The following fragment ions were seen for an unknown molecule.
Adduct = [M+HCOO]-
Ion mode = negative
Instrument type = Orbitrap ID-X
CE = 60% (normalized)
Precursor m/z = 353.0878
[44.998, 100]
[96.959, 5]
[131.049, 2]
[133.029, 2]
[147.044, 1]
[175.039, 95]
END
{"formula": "C15H16O7", "smiles": "O1CC(O)C(O)C(O)C1Oc1ccc2c(C)cc(=O)oc2c1"}
